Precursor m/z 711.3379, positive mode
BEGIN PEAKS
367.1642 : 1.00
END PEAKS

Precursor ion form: [2M+Na]+
Formula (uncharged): C19H24N2O4
MS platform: Bruker timsTOF Pro 2
CE: 40 eV
Collision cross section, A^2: 276.7
